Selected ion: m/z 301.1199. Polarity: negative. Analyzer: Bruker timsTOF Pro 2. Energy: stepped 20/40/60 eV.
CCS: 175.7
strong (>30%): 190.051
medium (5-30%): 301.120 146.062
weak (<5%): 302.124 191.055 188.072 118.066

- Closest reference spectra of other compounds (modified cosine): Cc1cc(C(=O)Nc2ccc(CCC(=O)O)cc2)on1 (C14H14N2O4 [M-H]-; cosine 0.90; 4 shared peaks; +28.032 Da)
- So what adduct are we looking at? [M-H]-
- Which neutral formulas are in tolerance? C16H18N2O4 (+1.7 ppm), C13H19FN2O5 (-2.1 ppm), C8H23ClN6O2S (-6.6 ppm), C15H21F2O2P (+8.1 ppm); 41 CHNOPSFCl formulas within 10 ppm
- Deduce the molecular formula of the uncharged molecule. C16H18N2O4
- Major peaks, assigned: 190.051 C10H8NO3-, 146.062 C9H8NO-
- Structure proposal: CC(C)c1cc(C(=O)Nc2cccc(CCC(=O)O)c2)on1
